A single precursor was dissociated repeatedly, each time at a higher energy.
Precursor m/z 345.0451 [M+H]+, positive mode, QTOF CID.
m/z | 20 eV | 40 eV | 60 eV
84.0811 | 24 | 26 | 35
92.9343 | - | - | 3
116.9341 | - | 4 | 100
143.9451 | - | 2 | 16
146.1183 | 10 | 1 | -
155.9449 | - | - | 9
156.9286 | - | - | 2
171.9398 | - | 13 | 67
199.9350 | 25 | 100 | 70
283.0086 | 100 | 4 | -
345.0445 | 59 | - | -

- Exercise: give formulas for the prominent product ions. 283.0086 C11H12BrN2O2+; 199.9350 C6H3BrNO2+; 171.9398 C5H3BrNO+; 143.9451 C4H3BrN+; 84.0811 C5H10N+
- Formula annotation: C13H17BrN2O4
- Elucidated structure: O=C(c1c[nH]c(=O)c(Br)c1)N1CCCC(OCCO)C1
- What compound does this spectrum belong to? 3-bromo-5-[3-(2-hydroxyethoxy)piperidine-1-carbonyl]-1,2-dihydropyridin-2-one
